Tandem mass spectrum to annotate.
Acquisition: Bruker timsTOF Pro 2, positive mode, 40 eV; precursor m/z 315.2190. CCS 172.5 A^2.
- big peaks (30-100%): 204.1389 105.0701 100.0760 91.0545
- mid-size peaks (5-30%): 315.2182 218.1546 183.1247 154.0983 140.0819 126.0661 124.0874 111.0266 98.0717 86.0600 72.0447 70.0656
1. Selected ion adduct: [M+H]+
2. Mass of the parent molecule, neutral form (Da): 314.2107
3. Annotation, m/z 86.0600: C4H8NO+
4. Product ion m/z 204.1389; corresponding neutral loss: C5H9N3
5. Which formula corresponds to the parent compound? C18H26N4O
6. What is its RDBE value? 8
7. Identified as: 2-(4-ethyl-4H-1,2,4-triazol-3-yl)-4-(3-phenylbutyl)morpholine
8. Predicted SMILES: CCn1cnnc1C1CN(CCC(C)c2ccccc2)CCO1
